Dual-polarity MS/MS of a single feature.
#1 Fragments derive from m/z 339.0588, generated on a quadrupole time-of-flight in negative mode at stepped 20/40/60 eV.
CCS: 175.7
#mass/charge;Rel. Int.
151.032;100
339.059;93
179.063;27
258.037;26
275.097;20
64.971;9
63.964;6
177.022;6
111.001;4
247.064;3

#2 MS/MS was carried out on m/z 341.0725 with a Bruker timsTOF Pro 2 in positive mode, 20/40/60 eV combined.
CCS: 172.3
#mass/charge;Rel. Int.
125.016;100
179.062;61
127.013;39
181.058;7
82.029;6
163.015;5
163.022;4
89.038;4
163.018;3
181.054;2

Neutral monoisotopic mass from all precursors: 340.0661 from 339.0588 as [M-H]-, 340.0652 from 341.0725 as [M+H]+.
Formula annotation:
C15H17ClN2O3S
Write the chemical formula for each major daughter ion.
from the [M+H]+ precursor, 179.062 C11H12Cl+; 125.016 C7H6Cl+; 89.038 C7H5+; 82.029 C4H4NO+
Structure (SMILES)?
O=S(=O)(Cc1ccon1)NC(c1ccc(Cl)cc1)C1CCC1
